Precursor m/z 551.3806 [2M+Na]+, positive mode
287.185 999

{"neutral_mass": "264.1950", "formula": "C14H24N4O", "fragments": "287.185 C14H24N4NaO+", "instrument": "Bruker timsTOF Pro 2", "collision_energy": "stepped 20/40/60 eV", "ccs": "257.8"}
